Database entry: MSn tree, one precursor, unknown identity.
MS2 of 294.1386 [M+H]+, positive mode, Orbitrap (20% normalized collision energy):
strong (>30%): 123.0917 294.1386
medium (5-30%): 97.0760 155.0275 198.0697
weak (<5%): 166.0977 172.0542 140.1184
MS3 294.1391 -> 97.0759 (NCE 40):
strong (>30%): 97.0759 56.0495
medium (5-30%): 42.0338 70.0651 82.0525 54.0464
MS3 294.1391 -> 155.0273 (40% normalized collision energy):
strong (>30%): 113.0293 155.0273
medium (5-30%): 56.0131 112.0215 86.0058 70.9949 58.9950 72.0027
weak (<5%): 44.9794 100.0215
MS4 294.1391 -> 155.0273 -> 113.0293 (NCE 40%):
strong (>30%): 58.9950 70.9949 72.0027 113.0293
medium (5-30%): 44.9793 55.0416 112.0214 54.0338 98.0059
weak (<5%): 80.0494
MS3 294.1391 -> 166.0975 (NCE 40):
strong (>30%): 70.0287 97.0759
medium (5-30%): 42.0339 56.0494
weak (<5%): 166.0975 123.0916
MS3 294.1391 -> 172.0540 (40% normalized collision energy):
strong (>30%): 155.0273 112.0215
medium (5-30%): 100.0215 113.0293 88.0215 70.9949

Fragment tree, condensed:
C13H20N5OS+ -(C8H11N3OS)-> C5H9N2+
C13H20N5OS+ -(C7H13N3)-> C6H7N2OS+ -(CNO)-> C5H7NS+
C13H20N5OS+ -(C5H8N2S)-> C8H12N3O+
C13H20N5OS+ -(C7H10N2)-> C6H10N3OS+
- What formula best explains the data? C13H19N5OS
- SMILES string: n1(C)ncc(C(C)NC(=O)NCc2cnc(C)s2)c1C
